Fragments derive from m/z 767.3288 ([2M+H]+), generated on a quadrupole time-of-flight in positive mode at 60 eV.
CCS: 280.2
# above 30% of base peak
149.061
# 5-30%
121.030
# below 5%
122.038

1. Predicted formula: C19H21N5O4
2. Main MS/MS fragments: 149.061 C9H9O2+; 121.030 C7H5O2+
3. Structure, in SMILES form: CCOc1ccc(C(=O)N2CCOCC2c2noc(-c3cnn(C)c3)n2)cc1
4. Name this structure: 4-(4-ethoxybenzoyl)-3-[5-(1-methyl-1H-pyrazol-4-yl)-1,2,4-oxadiazol-3-yl]morpholine
